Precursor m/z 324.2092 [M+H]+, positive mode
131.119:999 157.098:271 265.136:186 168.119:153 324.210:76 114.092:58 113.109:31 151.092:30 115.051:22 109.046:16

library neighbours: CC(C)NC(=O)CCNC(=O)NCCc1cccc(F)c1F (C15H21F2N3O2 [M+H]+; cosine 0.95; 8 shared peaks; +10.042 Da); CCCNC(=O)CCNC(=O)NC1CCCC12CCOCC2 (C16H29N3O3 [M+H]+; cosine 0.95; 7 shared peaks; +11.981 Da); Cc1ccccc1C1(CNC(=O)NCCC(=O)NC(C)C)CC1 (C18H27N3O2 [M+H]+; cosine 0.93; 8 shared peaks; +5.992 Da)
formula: C17H26FN3O2
precursor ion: C17H27FN3O2+
fragments: 265.136 C14H18FN2O2+, 168.119 C10H15FN+, 157.098 C7H13N2O2+, 131.119 C6H15N2O+, 114.092 C6H12NO+
groups: amide; urea; benzene ring; aryl fluoride
smiles: CC(C)NC(=O)CCNC(=O)NCC(C)(C)c1ccccc1F
instrument: Bruker timsTOF Pro 2
collision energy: 20 eV
ccs: 180.2
